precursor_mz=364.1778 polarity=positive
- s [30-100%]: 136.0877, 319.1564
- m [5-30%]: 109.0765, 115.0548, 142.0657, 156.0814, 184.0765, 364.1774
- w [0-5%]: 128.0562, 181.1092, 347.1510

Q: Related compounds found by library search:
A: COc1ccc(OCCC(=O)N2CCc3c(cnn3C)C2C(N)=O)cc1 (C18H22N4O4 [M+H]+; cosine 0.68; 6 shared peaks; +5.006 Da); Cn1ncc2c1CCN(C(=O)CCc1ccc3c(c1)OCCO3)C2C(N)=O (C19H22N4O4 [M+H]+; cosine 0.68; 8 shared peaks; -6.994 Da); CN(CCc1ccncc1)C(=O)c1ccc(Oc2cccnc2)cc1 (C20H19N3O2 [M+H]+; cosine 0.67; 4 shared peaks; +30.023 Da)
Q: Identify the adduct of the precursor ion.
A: [M+H]+
Q: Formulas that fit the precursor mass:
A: C20H21N5O2 (+2.7 ppm), C20H29NOS2 (+4.0 ppm), C13H28ClF2N3O4 (-8.6 ppm), C11H28F2N5O2PS (+9.9 ppm); 55 CHNOPSFCl formulas within 10 ppm
Q: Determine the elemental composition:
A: C20H21N5O2
Q: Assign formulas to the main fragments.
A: 319.1564 C19H19N4O+, 184.0765 C12H10NO+, 181.1092 C8H13N4O+, 156.0814 C11H10N+, 142.0657 C10H8N+, 136.0877 C7H10N3+, 109.0765 C6H9N2+
Q: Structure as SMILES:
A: n1(C)ncc2c1CCN(C(=O)CCc1cncc3ccccc13)C2C(N)=O
Q: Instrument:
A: Bruker timsTOF Pro 2
Q: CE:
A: stepped 20/40/60 eV
Q: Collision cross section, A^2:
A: 186.7
